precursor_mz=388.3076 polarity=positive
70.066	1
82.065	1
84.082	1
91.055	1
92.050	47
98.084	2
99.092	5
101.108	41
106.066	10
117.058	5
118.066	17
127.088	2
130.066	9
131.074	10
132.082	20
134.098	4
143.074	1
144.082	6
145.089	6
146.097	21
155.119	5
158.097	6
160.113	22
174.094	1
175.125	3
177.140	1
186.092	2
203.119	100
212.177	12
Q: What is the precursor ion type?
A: [M+H]+
Q: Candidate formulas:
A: C22H37N5O (+1.3 ppm), C17H37F4N5 (+4.7 ppm), C19H41N5OS (-7.4 ppm), C22H42FNOS (+8.3 ppm); 9 CHNOPSFCl formulas within 10 ppm
Q: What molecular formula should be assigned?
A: C22H37N5O
Q: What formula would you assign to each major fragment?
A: 203.119 C12H15N2O+, 101.108 C5H13N2+, 92.050 C6H6N+
Q: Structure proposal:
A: CC(C)C(CNC(=O)N1CCC(Cc2cccnc2)CC1)N1CCN(C)CC1
Q: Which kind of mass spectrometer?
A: Bruker timsTOF Pro 2
Q: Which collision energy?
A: 60 eV
Q: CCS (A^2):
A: 197.7
